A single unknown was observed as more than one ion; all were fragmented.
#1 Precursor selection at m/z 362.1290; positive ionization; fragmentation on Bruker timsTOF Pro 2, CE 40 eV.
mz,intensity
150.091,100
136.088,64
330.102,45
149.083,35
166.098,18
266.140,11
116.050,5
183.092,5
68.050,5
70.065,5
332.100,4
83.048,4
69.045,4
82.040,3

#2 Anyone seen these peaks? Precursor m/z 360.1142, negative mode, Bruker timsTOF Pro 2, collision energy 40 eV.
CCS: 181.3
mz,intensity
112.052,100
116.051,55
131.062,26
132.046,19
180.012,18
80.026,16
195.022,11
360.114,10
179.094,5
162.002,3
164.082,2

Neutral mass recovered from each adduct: 361.1217 from 362.1290 as [M+H]+; 361.1215 from 360.1142 as [M-H]-.
{"formula": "C16H19N5O3S", "fragments": "from the [M-H]- precursor, 195.022 C8H7N2O2S-; 180.012 C8H6NO2S-; 116.051 C8H6N-; 112.052 C4H6N3O-; 80.026 C3H2N3-", "smiles": "COCc1nc2n(n1)CCCC2NS(=O)(=O)c1ccc(C#N)cc1C"}
